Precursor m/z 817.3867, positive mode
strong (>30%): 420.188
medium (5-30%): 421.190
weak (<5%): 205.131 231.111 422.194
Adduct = [2M+Na]+
Formula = C20H26F3N3O2
Groups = lactam, urea, benzene ring, trifluoromethyl
Smiles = O=C(NCc1ccccc1CC(F)(F)F)NC1CCCC(N2CCCC2=O)C1
Instrument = Bruker timsTOF Pro 2
Collision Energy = 60 eV
Ccs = 272.5
